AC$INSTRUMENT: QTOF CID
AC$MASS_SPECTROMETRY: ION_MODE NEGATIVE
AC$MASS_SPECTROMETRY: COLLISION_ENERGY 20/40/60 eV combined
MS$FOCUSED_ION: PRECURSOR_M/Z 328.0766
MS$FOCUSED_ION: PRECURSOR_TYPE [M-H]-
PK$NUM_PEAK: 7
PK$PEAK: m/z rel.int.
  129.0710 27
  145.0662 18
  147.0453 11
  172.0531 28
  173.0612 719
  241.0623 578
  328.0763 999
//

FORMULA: C16H15N3O3S
SMILES: n1nc(CC)sc1NC(=O)c1cc(=O)c2c(C)cc(C)cc2o1
NAME: N-(5-ethyl-1,3,4-thiadiazol-2-yl)-5,7-dimethyl-4-oxo-4H-chromene-2-carboxamide
